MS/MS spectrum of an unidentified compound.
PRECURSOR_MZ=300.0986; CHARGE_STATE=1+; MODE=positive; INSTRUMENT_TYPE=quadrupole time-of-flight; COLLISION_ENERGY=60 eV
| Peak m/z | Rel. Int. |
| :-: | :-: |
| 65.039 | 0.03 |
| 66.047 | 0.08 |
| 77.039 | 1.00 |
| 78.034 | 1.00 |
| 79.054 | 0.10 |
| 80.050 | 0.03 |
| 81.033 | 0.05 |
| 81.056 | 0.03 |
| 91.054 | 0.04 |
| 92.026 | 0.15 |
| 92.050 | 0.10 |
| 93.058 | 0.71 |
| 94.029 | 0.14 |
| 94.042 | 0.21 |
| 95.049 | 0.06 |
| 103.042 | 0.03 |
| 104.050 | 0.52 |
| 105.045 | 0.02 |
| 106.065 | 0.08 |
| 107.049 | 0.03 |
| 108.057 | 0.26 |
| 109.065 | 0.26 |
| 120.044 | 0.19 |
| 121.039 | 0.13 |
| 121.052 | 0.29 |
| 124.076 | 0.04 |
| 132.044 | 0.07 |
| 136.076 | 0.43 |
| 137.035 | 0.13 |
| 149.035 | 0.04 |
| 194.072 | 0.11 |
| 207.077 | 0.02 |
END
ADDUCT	[M+H]+
NEUTRAL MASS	299.0906
FRAGMENTS	136.076 C8H10NO+; 121.052 C7H7NO+; 120.044 C7H6NO+; 109.065 C7H9O+; 104.050 C7H6N+; 93.058 C6H7N+; 78.034 C5H4N+; 77.039 C6H5+
FORMULA	C15H13N3O4
GROUPS	amide, methoxy, benzene ring, pyridine
SMILES	COc1cccc(NC(=O)Cn2c(=O)oc3cccnc32)c1
NAME	N-(3-methoxyphenyl)-2-{2-oxo-2H,3H-[1,3]oxazolo[4,5-b]pyridin-3-yl}acetamide
